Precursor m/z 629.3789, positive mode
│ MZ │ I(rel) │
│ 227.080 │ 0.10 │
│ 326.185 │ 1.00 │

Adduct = [2M+Na]+
Formula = C17H25N3O2
Smiles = N1(C(=O)NC(C)c2cccc(NC(C)=O)c2)CCCCCC1
Instrument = Bruker timsTOF Pro 2
Collision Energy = stepped 20/40/60 eV
Ccs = 243.0
